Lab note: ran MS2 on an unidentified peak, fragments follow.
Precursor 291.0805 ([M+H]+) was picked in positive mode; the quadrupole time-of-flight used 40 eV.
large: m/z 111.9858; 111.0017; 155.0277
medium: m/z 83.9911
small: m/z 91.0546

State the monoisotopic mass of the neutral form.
290.0725
Determine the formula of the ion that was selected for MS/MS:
C14H15N2O3S+
m/z 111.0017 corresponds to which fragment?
C4H3N2S+
Assigned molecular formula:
C14H14N2O3S
Structural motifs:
amide; alcohol; benzene ring; thiazole
Proposed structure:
O=C(c1cscn1)N1CCOc2ccccc2C1CO
